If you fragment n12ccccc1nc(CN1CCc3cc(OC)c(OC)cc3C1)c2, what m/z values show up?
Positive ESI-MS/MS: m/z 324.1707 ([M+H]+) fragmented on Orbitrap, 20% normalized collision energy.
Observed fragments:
131.0603 (19, C8H7N2+), 133.0760 (3, C8H9N2+), 160.0869 (6, C9H10N3+), 192.1019 (5, C11H14NO2+), 324.1707 (100, C19H22N3O2+)
